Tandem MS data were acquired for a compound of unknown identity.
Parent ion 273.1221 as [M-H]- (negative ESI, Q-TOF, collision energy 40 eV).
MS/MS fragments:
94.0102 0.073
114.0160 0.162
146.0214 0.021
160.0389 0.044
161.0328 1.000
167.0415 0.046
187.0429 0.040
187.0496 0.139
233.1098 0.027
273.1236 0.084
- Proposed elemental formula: C13H17F3N2O
- Any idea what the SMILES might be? C(C)(Nc1ccc(C(F)(F)F)cn1)C1CCOCC1
